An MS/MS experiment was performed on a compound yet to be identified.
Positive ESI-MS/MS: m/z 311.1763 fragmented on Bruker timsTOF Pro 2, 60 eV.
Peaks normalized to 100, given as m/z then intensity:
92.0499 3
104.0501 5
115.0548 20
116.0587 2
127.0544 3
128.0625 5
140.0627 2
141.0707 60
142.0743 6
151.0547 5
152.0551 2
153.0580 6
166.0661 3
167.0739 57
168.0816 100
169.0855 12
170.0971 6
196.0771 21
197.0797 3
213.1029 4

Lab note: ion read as [M+H]+, so M = 311.1763 - 1.0073 = 310.1690 Da.
Note: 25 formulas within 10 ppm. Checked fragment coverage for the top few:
C10H24FN6O2P +2.5 ppm, 69%
C19H22N2O2 +2.9 ppm, 95%
C9H20F2N8O2 +4.2 ppm, 70%
C11H26N4O4S +5.0 ppm, 64%
C12H19FN8O +7.9 ppm, 59%
C19H22N2O2 (+2.9 ppm, RDBE 10) gives the best fit to the product ions.
The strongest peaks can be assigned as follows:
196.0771 C13H10NO+, loss of C6H13NO
170.0971 C12H12N+, loss of C7H11NO2
168.0816 C12H10N+, loss of C7H13NO2
167.0739 C12H9N+, loss of C7H14NO2
153.0580 C11H7N+, loss of C8H16NO2
Annotation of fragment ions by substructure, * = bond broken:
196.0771 *C(=O)c1ccc(-c2ccccc2)nc1C
170.0971 *c1ccc(-c2ccccc2)nc1C
168.0816 *c1ccc(-c2ccccc2)nc1C
167.0739 *c1ccc(-c2ccccc2)nc1C
Everything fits N-[1-(hydroxymethyl)cyclopentyl]-2-methyl-6-phenylpyridine-3-carboxamide, C19H22N2O2, SMILES Cc1nc(-c2ccccc2)ccc1C(=O)NC1(CO)CCCC1.
